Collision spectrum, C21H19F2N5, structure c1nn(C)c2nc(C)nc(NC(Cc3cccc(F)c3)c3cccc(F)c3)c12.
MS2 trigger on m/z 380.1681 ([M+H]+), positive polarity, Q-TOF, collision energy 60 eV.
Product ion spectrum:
strong (>30%): 101.039 [C8H5+] 121.046 [C8H6F+] 147.068 [C7H7N4+] 164.094 [C7H10N5+] 176.063 177.071 [C14H9+] 196.069
medium (5-30%): 123.068 151.056 195.062 [C14H8F+] 201.052 202.060
Ion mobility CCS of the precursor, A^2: 189.8
